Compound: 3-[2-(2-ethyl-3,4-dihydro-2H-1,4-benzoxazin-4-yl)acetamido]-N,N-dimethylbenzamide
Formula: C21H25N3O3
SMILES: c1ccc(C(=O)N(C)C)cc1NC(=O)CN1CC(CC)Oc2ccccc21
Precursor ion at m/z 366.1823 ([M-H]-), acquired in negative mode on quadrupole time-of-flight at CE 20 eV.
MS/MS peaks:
120.0459 5 C7H6NO-
148.0411 35 C8H6NO2-
163.0883 57 C9H11N2O-
202.0884 22 C12H12NO2-
366.1832 100 C21H24N3O3-
CCS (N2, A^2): 196.5
